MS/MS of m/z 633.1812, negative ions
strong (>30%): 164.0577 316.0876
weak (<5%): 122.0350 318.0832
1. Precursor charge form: [2M-H]-
2. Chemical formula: C14H15N5O2S
3. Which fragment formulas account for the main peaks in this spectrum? 316.0876 C14H14N5O2S-; 164.0577 C6H6N5O-
4. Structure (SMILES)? COc1cccc(CSCc2cc(=O)n3nc(N)[nH]c3n2)c1
5. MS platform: Bruker timsTOF Pro 2
6. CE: 40 eV
7. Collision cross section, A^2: 242.9
